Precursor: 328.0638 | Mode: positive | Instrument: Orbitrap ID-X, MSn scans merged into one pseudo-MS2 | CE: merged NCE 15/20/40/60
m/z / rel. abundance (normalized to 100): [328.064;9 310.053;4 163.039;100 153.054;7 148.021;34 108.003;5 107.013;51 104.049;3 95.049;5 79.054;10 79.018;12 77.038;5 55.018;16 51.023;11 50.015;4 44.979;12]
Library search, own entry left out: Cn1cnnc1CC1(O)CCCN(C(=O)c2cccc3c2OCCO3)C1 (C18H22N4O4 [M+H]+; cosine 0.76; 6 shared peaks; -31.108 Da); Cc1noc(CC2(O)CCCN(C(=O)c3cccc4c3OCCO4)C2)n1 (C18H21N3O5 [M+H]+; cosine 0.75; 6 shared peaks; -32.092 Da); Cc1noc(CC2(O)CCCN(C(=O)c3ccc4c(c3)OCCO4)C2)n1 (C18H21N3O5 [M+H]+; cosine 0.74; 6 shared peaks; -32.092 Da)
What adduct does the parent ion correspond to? [M+H]+
Neutral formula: C17H13NO4S
Formula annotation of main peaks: 163.039 C9H7O3+; 153.054 C8H9O3+; 148.021 C8H6NS+; 107.013 C6H3O2+; 95.049 C6H7O+; 79.054 C6H7+; 79.018 C5H3O+; 77.038 C6H5+
Can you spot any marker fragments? 77.038 = phenyl
functional_groups: ester, benzene ring, thiazole
Canonical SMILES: c12ccccc1sc(COC(=O)c1ccc3c(c1)OCCO3)n2
